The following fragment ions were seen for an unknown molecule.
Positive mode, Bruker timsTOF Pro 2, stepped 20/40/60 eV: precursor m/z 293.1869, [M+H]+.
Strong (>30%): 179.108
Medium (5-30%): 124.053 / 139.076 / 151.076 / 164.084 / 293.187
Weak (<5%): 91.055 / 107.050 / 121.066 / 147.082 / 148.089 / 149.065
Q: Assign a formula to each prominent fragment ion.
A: 179.108 C11H15O2+, 164.084 C10H12O2+, 124.053 C7H8O2+
Q: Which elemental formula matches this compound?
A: C16H24N2O3
Q: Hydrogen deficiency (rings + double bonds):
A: 6
Q: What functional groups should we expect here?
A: amide; methoxy; primary amine; benzene ring; pyrrolidine
Q: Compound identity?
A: 1-(3-aminopyrrolidin-1-yl)-2-(3,4-dimethoxyphenyl)-2-methylpropan-1-one
Q: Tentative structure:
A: COc1ccc(C(C)(C)C(=O)N2CCC(N)C2)cc1OC
